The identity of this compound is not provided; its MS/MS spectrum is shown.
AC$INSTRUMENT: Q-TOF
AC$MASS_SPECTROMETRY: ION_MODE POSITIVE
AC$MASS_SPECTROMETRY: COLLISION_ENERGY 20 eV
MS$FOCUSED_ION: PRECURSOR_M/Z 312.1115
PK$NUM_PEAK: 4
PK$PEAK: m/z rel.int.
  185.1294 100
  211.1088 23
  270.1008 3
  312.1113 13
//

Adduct [M+H]+ -> M = 312.1115 - 1.0073 = 311.1042 Da
Accurate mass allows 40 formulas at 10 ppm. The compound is C14H18ClN3O3 (+1.8 ppm, 7 rings plus double bonds).
Fragment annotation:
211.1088 C10H15N2O3+, loss of C4H4ClN
185.1294 C9H17N2O2+, loss of C5H2ClNO
Suggested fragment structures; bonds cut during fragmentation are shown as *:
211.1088 *C(=O)N1CCC2OCCN(C(C)=O)C2C1
185.1294 *N1CCC2OCCN(C(C)=O)C2C1
Our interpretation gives 1-[6-(4-chloro-1H-pyrrole-2-carbonyl)-octahydro-2H-pyrido[4,3-b][1,4]oxazin-4-yl]ethan-1-one (C14H18ClN3O3): CC(=O)N1CCOC2CCN(C(=O)c3cc(Cl)c[nH]3)CC21
